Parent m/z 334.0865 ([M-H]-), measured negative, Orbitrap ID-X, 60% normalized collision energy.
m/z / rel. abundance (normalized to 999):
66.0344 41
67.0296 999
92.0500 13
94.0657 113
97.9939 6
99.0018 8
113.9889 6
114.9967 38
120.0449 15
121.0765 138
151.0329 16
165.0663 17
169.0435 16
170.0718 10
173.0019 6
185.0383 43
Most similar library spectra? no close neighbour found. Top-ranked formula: C15H17N3O4S. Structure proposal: S(=O)(=O)(c1ccnn1C1CCC1)N(C)c1ccc(C(=O)O)cc1.
